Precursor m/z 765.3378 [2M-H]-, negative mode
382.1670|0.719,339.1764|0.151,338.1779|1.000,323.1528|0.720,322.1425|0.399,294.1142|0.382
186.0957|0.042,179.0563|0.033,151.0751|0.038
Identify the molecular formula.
C22H25NO5
Which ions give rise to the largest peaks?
382.1670 C22H24NO5-; 338.1779 C21H24NO3-; 322.1425 C20H20NO3-; 294.1142 C18H16NO3-; 151.0751 C9H11O2-
Resolved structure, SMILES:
CCOc1ccc(C(=O)N2CCC(C(=O)O)(c3ccccc3)CC2)cc1OC
What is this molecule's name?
1-(4-ethoxy-3-methoxybenzoyl)-4-phenylpiperidine-4-carboxylic acid
Which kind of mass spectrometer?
Bruker timsTOF Pro 2
CE:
20/40/60 eV combined
CCS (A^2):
289.5
